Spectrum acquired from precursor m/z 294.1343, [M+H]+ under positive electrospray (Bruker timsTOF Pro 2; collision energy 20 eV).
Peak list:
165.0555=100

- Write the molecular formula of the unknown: C15H19NO5
- Structure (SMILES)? COc1ccc(C(=O)NC2(C(=O)O)CCCC2)c(OC)c1
